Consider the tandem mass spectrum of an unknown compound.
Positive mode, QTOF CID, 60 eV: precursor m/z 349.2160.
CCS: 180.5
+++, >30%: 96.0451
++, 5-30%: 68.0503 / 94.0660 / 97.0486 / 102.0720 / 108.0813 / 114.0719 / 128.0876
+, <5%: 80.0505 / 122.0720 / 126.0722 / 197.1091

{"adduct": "[M+H]+", "neutral_mass": "348.2074", "precursor_ion": "C17H26FN6O+", "fragments": "114.0719 C6H9FN+, 108.0813 C7H10N+, 102.0720 C5H9FN+, 96.0451 C5H6NO+, 68.0503 C4H6N+", "formula": "C17H25FN6O", "rdbe": "8", "groups": "tertiary amine, pyrrolidine", "smiles": "Cc1cc(CN2CC(F)CC2CN(C)Cc2nc(C3CC3)n[nH]2)on1"}
